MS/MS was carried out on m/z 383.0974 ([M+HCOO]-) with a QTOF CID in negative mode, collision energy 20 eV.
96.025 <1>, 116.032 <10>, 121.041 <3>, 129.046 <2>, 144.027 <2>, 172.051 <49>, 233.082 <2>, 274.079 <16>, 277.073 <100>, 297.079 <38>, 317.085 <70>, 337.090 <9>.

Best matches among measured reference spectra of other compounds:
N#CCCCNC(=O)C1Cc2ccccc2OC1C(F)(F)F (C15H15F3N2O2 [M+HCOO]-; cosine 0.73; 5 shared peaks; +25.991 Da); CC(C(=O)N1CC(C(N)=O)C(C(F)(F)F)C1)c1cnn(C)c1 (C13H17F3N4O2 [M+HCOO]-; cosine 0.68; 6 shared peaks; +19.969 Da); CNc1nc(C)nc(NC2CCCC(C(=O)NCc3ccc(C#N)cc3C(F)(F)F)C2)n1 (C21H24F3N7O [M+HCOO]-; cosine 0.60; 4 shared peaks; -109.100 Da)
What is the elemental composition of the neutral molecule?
C15H13F3N4O2
Molecular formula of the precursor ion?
C16H14F3N4O4-
Neutral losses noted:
CH2O2 (formic acid from the adduct) to 337.090
Functional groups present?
amide, benzene ring, pyrrolidine, trifluoromethyl
SMILES:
n1c(C(=O)N2CC(C(N)=O)C(C(F)(F)F)C2)cnc2ccccc12
What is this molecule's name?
(3S,4S)-1-(quinoxaline-2-carbonyl)-4-(trifluoromethyl)pyrrolidine-3-carboxamide
